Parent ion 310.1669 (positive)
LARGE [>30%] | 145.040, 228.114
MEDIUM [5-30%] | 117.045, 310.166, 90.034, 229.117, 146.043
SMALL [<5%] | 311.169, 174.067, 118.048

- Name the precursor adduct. [M+H]+
- Give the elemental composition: C17H19N5O
- Major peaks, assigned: 228.114 C13H14N3O+, 145.040 C8H5N2O+, 117.045 C7H5N2+
- Deduced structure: Cc1nccn1C1CCCN(C(=O)c2cn3ccccc3n2)C1
- MS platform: Bruker timsTOF Pro 2
- Which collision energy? 20/40/60 eV combined
- Collision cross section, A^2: 174.5
